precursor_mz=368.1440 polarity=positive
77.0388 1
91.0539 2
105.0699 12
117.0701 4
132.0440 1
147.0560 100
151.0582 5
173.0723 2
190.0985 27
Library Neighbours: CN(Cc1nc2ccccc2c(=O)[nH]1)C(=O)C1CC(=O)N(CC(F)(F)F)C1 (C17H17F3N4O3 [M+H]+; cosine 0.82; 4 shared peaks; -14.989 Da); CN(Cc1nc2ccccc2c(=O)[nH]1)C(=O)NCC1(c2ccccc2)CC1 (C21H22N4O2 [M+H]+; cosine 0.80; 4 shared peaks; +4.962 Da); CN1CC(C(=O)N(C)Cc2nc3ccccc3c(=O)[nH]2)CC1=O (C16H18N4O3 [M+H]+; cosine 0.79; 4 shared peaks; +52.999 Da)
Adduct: [M+H]+
Formula: C20H21N3O2S
Rdbe: 12
Smiles: CN(Cc1nc2ccccc2c(=O)[nH]1)C(=O)CSCCc1ccccc1
Name: N-methyl-N-[(4-oxo-3,4-dihydroquinazolin-2-yl)methyl]-2-[(2-phenylethyl)sulfanyl]acetamide
Instrument: Bruker timsTOF Pro 2
Collision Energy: 40 eV
Ccs: 182.2
